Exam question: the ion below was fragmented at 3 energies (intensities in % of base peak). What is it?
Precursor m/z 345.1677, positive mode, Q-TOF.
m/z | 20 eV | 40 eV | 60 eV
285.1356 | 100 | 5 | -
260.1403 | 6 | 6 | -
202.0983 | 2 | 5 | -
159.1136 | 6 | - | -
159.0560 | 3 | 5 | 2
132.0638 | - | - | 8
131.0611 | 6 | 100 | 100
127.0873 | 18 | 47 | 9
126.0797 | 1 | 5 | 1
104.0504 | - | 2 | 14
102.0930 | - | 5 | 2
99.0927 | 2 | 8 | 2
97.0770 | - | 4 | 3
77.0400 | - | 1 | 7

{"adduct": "[M+H]+", "fragments": "131.0611 C8H7N2+; 127.0873 C6H11N2O+; 104.0504 C7H6N+", "formula": "C16H20N6O3", "smiles": "c1(CC(=O)N2CCN(CCOC)C(=O)C2)ccc(-n2cnnn2)cc1", "name": "1-(2-methoxyethyl)-4-{2-[4-(1H-1,2,3,4-tetrazol-1-yl)phenyl]acetyl}piperazin-2-one"}
